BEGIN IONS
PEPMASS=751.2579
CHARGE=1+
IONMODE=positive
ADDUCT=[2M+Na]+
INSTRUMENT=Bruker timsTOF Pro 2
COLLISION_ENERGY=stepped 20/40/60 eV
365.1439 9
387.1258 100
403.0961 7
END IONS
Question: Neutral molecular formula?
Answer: C17H18F2N4O3
Question: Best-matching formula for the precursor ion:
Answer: C34H36F4N8NaO6+
